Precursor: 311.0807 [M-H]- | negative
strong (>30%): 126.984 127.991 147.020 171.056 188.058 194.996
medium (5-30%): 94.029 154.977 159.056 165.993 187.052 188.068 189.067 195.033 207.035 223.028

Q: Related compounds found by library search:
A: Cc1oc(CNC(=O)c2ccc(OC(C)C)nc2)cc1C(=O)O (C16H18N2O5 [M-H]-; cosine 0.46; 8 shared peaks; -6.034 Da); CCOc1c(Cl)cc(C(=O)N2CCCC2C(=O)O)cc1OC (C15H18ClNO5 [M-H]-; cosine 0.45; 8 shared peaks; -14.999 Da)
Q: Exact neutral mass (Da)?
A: 312.0877
Q: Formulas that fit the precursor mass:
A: C14H17ClN2O4 (+0.9 ppm), C13H9FN8O (-1.1 ppm), C13H14F2N4OS (+7.5 ppm), C13H12N8S (-8.3 ppm); 56 CHNOPSFCl formulas within 10 ppm
Q: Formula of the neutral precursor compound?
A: C14H17ClN2O4
Q: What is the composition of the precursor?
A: C14H16ClN2O4-
Q: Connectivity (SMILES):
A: CC(C)Oc1ncc(C(=O)N(CC(=O)O)C2CC2)cc1Cl
Q: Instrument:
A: Bruker timsTOF Pro 2
Q: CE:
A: 40 eV
Q: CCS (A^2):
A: 183.2
